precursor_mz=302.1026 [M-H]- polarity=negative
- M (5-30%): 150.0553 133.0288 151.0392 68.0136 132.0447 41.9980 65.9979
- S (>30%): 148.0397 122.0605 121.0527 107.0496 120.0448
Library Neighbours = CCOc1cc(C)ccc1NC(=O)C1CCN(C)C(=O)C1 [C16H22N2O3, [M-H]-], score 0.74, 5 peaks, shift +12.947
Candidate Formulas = C10H18N5O4P (+0.8 ppm), C9H14FN7O4 (+2.5 ppm), C16H17NO5 (-2.6 ppm), C7H16F3N7OS (+3.2 ppm), C10H22ClNO7 (+4.6 ppm); 16 CHNOPSFCl formulas within 5 ppm
Formula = C16H17NO5
Diagnostic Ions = 41.9980 = cyanate
Smiles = O1COc2cc(NC(=O)C3CC=CCC3C(=O)O)c(C)cc21
Instrument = Orbitrap ID-X
Collision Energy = NCE 60
